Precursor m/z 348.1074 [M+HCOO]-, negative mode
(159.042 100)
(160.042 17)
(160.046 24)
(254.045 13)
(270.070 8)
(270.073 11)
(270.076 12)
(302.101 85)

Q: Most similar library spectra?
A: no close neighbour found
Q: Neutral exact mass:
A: 303.1082
Q: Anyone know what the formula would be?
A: C14H16F3NO3
Q: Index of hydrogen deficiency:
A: 6
Q: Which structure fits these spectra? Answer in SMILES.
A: COC(=O)C(C)(C)NC(=O)Cc1ccc(C(F)(F)F)cc1
Q: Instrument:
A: Bruker timsTOF Pro 2
Q: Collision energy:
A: 20/40/60 eV combined
Q: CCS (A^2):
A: 175.8
